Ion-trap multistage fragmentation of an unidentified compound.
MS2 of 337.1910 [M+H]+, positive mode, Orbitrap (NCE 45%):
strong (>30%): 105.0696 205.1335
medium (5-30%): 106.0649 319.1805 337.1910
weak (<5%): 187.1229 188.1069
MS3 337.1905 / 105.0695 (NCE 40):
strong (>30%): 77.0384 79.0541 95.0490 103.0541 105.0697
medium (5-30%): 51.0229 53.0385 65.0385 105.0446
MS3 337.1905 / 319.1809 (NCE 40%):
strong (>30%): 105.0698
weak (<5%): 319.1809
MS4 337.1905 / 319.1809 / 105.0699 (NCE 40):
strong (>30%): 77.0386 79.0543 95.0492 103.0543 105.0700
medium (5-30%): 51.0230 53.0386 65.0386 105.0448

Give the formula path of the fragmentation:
C21H25N2O2+, minus C13H16N2O2 gives C8H9+
C21H25N2O2+, minus H2O gives C21H23N2O+, minus C13H14N2O gives C8H9+
{"formula": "C21H24N2O2", "smiles": "C1CCCN(c2cc(NC(=O)Cc3cccc(C)c3)ccc2C)C1=O"}
